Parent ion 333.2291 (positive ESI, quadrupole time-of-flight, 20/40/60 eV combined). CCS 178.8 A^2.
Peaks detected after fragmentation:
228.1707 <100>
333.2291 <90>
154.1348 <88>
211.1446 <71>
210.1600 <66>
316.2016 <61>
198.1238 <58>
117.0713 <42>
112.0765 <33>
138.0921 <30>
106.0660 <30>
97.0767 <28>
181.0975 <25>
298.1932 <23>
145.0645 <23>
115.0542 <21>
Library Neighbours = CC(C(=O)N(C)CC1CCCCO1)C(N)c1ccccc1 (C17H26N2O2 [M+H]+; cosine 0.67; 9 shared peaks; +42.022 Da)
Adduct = [M+H]+
Formula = C18H28N4O2
Fragments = 316.2016 C18H26N3O2+; 228.1707 C11H22N3O2+; 211.1446 C11H19N2O2+; 210.1600 C11H20N3O+; 154.1348 C8H16N3+
Rdbe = 7
Smiles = C1C(C(=O)NCCN)CCCN1C(=O)C(C)C(N)c1ccccc1
